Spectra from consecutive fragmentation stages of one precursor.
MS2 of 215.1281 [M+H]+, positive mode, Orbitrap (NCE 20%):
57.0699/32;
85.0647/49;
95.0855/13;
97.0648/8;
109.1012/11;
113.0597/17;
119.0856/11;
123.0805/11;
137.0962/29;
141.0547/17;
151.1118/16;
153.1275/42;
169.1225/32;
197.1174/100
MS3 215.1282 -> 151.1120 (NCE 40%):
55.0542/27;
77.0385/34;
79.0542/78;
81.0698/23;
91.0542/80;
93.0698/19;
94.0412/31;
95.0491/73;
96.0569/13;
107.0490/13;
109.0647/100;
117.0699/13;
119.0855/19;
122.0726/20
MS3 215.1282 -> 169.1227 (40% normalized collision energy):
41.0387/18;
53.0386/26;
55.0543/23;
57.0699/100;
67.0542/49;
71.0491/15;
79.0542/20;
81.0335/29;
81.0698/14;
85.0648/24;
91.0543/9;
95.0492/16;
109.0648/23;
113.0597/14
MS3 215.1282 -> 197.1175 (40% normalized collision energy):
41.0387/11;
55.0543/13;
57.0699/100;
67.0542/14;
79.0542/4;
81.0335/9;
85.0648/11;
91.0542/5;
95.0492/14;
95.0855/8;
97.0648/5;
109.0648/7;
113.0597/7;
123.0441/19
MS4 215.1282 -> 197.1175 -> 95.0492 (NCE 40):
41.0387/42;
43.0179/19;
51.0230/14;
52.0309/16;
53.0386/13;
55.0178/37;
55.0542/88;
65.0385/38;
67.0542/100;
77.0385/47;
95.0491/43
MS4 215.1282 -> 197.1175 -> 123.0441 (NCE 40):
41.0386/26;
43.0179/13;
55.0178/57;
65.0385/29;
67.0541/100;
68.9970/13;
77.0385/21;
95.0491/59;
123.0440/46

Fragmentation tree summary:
C11H19O4+ -(CH4O3)-> C10H15O+
C11H19O4+ -(CH2O2)-> C10H17O2+
C11H19O4+ -(H2O)-> C11H17O3+ -(C5H10O2)-> C6H7O+
C11H19O4+ -(H2O)-> C11H17O3+ -(C4H10O)-> C7H7O2+
1. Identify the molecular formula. C11H18O4
2. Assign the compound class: Pyranones and derivatives
3. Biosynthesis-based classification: Polyketides / Cyclic polyketides
4. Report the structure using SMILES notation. CCCCC(O)C1CC(OC)=CC(=O)O1
5. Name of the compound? Pestalotin
6. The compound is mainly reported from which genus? Pestalotiopsis
